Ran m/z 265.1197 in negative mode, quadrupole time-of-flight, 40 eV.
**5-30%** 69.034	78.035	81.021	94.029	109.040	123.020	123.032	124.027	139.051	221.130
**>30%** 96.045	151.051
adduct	[M-H]-
formula	C13H18N2O4
groups	carboxylic acid; amide; pyrrolidine
smiles	Cc1noc(C)c1C(=O)N1CC(C)C(C)(C(=O)O)C1
